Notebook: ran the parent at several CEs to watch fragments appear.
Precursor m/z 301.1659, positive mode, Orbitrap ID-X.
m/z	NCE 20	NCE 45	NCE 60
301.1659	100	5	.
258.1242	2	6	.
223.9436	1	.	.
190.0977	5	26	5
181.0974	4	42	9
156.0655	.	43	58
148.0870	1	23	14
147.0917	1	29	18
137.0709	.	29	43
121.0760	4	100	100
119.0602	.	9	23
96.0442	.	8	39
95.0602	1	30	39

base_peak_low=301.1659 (C16H21N4O2+); base_peak_high=121.0760 (C7H9N2+)
adduct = [M+H]+
fragments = 190.0977 C10H12N3O+; 181.0974 C9H13N2O2+; 148.0870 C8H10N3+; 147.0917 C9H11N2+; 137.0709 C7H9N2O+; 121.0760 C7H9N2+; 119.0602 C7H7N2+; 96.0442 C5H6NO+
formula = C16H20N4O2
smiles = CC(C)c1cc(C(=O)N2CCN(c3ccccn3)CC2)no1
